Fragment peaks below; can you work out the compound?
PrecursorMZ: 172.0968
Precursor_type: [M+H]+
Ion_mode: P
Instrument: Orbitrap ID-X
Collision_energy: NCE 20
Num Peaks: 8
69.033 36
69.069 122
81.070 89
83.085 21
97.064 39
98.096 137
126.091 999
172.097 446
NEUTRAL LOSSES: CH2O2 (formic acid (or H2O + CO)) to 126.091
FORMULA: C8H13NO3
SMILES: CC(C)C1(C(=O)O)CNC(=O)C1
